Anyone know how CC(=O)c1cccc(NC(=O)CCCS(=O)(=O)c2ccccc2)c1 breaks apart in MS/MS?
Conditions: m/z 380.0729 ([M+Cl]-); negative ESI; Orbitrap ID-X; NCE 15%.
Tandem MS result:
       m/z  INTENSITY
    44.998         91
   141.001        297
   344.096        999
   380.073        285
